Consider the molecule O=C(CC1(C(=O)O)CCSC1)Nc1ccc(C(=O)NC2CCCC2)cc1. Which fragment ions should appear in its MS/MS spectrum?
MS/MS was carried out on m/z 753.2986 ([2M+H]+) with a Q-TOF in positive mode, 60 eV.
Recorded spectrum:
over 30%: 205.1344 359.1425
5 to 30%: 120.0448 137.0715 145.0324 173.0272 246.0581
Collision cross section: 274.3
